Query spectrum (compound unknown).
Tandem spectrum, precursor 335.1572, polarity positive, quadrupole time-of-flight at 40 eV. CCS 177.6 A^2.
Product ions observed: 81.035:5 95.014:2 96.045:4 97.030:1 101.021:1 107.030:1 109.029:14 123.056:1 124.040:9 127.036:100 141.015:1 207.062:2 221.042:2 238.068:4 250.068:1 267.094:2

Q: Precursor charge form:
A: [M+H]+
Q: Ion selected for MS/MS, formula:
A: C18H21F2N2O2+
Q: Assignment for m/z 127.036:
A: C7H5F2+
Q: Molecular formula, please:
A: C18H20F2N2O2
Q: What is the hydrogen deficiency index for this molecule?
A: 9
Q: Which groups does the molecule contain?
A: amide, primary amine, benzene ring, furan, aryl fluoride
Q: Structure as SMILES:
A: NCc1cc(C(=O)N(Cc2cc(F)ccc2F)C2CCCC2)co1
